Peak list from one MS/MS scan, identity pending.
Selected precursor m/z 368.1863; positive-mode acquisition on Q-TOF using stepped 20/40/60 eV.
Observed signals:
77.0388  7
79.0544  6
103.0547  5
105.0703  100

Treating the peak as [M+H]+ leaves a neutral of 368.1863 - 1.0073 = 367.1790 Da.
Q: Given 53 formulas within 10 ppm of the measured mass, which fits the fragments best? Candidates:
C15H22F5N5 -1.4 ppm, 100%
C22H25NO4 +1.8 ppm, 100%
C23H21N5 -1.8 ppm, 100%
C22H26ClN3 -6.8 ppm, 100%
Product-ion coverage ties C22H25NO4 with C23H21N5; formula assigned as C22H25NO4 (+1.8 ppm, RDBE 11).
My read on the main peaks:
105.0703 C8H9+, loss of C14H17NO4
103.0547 C8H7+, loss of C14H19NO4
79.0544 C6H7+, loss of C16H19NO4
77.0388 C6H5+, loss of C16H21NO4; phenyl
Give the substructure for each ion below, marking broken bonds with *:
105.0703 *Cc1ccccc1C
103.0547 *Cc1ccccc1C
79.0544 *c1ccccc1
77.0388 *c1ccccc1
Output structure c1(COC(C)C(=O)N2CC(C(=O)O)C(c3ccccc3)C2)ccccc1C, formula C22H25NO4.
